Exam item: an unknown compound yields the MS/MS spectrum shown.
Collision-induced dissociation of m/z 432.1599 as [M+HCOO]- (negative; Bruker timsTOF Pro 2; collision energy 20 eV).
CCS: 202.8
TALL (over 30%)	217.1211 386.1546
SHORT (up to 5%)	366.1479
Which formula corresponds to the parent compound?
C18H19F2N7O
Assigned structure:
Cn1ncc2c(N3CCN(C(=O)NCc4ccc(F)cc4F)CC3)ncnc21
